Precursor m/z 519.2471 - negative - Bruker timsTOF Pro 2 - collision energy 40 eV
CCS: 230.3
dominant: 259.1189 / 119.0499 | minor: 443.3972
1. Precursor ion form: [2M-H]-
2. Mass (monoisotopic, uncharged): 260.1273
3. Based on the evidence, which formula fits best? C13H16N4O2
4. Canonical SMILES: CC(c1cccc(O)c1)N(C)C(=O)c1cnnn1C
